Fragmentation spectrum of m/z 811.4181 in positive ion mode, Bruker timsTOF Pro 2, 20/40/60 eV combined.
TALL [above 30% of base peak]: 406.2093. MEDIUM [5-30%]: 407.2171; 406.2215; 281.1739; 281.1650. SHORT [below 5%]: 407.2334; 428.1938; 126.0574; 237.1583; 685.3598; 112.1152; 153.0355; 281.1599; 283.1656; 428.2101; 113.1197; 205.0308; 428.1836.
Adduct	[2M+H]+
Formula	C21H28FN3O4
Smiles	COc1ccc(F)cc1C(=O)NC1CN(C(=O)CC2CCNC2=O)CC(C)(C)C1
